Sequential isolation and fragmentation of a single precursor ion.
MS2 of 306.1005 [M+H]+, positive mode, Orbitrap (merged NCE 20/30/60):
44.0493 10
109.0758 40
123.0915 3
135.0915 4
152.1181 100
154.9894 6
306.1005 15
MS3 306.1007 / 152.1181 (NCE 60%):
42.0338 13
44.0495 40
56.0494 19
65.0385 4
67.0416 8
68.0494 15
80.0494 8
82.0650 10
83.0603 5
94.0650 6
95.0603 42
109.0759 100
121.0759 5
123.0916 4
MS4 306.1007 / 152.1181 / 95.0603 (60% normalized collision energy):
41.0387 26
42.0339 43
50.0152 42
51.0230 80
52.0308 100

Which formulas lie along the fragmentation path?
C15H17ClN3O2+, minus C7H3ClO2 gives C8H14N3+, minus C3H7N gives C5H7N2+
1. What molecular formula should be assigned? C15H16ClN3O2
2. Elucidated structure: Cn1ncc2c1CCCN(C(=O)c1ccc(Cl)cc1O)C2
